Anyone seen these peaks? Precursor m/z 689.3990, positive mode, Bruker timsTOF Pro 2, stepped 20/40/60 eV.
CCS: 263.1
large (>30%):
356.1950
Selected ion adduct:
[2M+Na]+
Anyone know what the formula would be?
C18H27N3O3
